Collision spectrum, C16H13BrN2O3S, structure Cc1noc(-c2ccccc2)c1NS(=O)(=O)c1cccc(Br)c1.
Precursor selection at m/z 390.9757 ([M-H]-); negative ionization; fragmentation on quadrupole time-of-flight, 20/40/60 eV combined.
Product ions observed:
78.919  48 / 154.951  12 / 218.912  100 / 390.977  12
Ion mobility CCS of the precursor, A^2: 171.2
